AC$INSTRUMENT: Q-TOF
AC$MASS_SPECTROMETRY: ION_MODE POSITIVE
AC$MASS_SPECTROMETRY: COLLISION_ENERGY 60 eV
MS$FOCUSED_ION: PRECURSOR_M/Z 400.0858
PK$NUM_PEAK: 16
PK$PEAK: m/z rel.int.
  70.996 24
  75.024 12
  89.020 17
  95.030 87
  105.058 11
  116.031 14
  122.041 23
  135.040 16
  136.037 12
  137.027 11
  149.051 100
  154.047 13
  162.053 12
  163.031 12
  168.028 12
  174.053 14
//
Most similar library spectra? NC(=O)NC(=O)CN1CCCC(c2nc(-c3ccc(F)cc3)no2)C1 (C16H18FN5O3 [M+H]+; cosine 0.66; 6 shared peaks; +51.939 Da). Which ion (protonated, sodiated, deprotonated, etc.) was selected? [M+H]+. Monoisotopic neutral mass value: 399.0777. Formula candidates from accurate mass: C16H13F4N5OS (+2.1 ppm), C14H19F2NO8S (-3.6 ppm), C17H21NO6S2 (-6.3 ppm), C15H13ClF3N7O (-9.3 ppm); 193 CHNOPSFCl formulas within 10 ppm. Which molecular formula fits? C16H13F4N5OS. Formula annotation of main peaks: 149.051 C8H6FN2+; 95.030 C6H4F+; 89.020 C4H3F2+. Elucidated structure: c1(F)cccc(-c2noc(C3(C(F)(F)F)CCN(Cc4cnns4)C3)n2)c1.
